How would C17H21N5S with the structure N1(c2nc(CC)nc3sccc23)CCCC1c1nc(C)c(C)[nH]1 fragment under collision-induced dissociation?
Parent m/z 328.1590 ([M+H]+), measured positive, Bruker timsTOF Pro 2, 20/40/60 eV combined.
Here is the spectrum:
mz	I(rel)
133.0766	2.1
134.0842	11.7
147.0921	2.4
149.1077	100.0
163.0328	2.7
180.0594	3.4
232.0907	7.5
328.1596	14.1
Ion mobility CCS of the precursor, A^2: 178.5
